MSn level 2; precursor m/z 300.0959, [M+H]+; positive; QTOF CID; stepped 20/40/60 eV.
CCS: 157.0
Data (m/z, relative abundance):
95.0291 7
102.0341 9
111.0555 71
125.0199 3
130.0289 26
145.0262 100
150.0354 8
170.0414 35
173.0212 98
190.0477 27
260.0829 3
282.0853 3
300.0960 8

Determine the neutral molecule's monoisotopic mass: 299.0882
Formula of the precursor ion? C13H13F3N3O2+
Assign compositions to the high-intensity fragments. 190.0477 C8H7F3NO+, 173.0212 C8H4F3O+, 170.0414 C8H6F2NO+, 145.0262 C7H4F3+, 111.0555 C5H7N2O+
Write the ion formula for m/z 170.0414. C8H6F2NO+
Lost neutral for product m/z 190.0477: C5H6N2O
State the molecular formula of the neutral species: C13H12F3N3O2
Unsaturation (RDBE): 8
Identify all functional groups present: amide, benzene ring, trifluoromethyl
Translate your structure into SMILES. Cc1noc(CCNC(=O)c2ccccc2C(F)(F)F)n1
